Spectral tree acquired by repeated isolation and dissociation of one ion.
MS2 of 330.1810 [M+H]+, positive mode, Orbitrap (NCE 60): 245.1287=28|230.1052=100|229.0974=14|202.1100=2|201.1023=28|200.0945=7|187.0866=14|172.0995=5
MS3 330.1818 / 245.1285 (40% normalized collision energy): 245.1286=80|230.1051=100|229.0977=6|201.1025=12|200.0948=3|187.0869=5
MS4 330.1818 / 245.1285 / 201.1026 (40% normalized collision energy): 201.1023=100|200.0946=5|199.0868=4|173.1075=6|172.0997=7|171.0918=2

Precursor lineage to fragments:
C18H24N3O3+, minus C4H7NO gives C14H17N2O2+, minus C2H4O gives C12H13N2O+
{"formula": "C18H23N3O3", "smiles": "COc1cc(OC)c2nc(C)c3c(c2c1)CN(C(=O)NC(C)C)C3"}
